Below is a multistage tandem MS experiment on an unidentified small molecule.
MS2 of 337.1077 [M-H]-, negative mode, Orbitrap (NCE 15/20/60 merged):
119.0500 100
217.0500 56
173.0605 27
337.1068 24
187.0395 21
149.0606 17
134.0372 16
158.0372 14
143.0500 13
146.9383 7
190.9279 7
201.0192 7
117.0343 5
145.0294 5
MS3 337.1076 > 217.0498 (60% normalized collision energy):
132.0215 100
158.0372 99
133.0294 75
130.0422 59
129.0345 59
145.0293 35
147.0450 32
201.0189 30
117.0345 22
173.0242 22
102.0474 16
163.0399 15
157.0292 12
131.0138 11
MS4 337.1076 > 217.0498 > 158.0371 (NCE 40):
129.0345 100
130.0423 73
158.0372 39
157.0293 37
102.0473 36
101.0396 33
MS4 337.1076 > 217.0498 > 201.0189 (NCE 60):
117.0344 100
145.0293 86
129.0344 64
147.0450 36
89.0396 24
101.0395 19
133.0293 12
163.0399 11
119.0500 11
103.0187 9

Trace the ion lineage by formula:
C20H17O5- -(C8H8O)-> C12H9O4- -(C2H3O2)-> C10H6O2-
C20H17O5- -(C8H8O)-> C12H9O4- -(CH4)-> C11H5O4-
Formula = C20H18O5
Class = Phenylpropanoids and polyketides > Diarylheptanoids > Linear diarylheptanoids
Smiles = COc1cc(C=CC(=O)CC(=O)C=Cc2ccc(O)cc2)ccc1O
Name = Demethoxycurcumin
